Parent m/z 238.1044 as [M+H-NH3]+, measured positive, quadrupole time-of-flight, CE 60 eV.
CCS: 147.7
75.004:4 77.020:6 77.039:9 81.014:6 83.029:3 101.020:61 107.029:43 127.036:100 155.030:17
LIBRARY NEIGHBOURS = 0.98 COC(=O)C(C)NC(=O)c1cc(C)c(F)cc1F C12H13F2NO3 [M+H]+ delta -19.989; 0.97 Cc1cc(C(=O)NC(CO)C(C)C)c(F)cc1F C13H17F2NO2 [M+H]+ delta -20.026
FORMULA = C13H16F2N2O
FRAGMENTS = 155.030 C8H5F2O+; 127.036 C7H5F2+; 107.029 C7H4F+; 77.039 C6H5+
SMILES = Cc1cc(F)c(C(=O)NCC2CC(N)C2)cc1F
